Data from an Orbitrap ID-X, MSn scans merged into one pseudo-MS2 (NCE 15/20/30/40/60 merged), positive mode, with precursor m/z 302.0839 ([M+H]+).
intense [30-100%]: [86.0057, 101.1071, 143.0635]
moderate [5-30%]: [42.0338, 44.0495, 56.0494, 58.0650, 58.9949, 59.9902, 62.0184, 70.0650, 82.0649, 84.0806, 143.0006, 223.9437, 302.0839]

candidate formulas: C11H16ClN5OS (+0.7 ppm), C11H15F4NO2S (+2.2 ppm), C7H14F2N5O4P (+4.9 ppm); 22 CHNOPSFCl formulas within 5 ppm
formula: C11H16ClN5OS
smiles: CN1CCN(C(=S)NC(=O)c2nn(C)cc2Cl)CC1
